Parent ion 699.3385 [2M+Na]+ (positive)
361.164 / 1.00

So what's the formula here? C19H22N4O2
Precursor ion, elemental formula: C38H44N8NaO4+
Give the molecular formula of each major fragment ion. 361.164 C19H22N4NaO2+
MS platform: Bruker timsTOF Pro 2
CE: 20 eV
CCS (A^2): 259.6
